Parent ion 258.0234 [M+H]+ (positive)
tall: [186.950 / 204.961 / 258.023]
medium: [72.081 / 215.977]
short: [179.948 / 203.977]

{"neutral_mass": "257.0164", "formula": "C9H12BrN3O", "fragments": "215.977 C6H7BrN3O+; 186.950 C5H4BrN2O+; 72.081 C4H10N+", "smiles": "Cc1[nH]nc(C(=O)N2CC(C)C2)c1Br", "instrument": "Orbitrap ID-X", "collision_energy": "NCE 20%"}
